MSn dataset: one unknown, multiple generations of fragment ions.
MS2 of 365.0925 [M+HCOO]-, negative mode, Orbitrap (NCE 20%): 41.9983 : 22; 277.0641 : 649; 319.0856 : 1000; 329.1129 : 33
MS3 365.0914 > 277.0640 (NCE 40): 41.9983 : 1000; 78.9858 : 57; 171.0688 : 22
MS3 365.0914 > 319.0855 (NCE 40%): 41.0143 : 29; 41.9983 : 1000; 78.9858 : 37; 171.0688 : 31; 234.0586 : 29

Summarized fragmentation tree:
C15H17N4O5S- -(CH2O2)-> C14H15N4O3S-
Formula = C14H16N4O3S
Smiles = Cc1cc(-n2cccc2)c(S(C)(=O)=O)cc1C(=O)N=C(N)N
Name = Eniporide
